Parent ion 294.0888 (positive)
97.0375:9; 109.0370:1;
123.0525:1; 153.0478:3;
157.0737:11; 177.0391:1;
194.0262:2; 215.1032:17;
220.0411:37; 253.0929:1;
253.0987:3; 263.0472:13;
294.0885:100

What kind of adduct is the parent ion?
[M+Na]+
Uncharged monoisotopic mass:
271.0991
Formula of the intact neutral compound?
C11H17N3O3S
Give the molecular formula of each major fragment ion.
263.0472 C10H12N2NaO3S+, 220.0411 C9H11NNaO2S+, 215.1032 C10H14N3NaO+, 157.0737 C8H10N2Na+, 97.0375 C2H6N2NaO+
Which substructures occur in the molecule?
aniline nitrogen; sulfonamide; urea; benzene ring
Top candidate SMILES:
CNC(=O)NC(C)c1ccccc1NS(C)(=O)=O
Title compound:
1-[1-(2-methanesulfonamidophenyl)ethyl]-3-methylurea
Instrument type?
Bruker timsTOF Pro 2
CE:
stepped 20/40/60 eV
Collision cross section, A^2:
162.7
